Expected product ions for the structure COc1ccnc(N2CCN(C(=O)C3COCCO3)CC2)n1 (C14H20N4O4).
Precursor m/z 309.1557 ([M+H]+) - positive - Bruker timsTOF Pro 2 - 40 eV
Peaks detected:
above 30% of base peak | 87.045 152.082
5-30% | 109.040 126.067 158.082 178.098 195.125
below 5% | 179.095
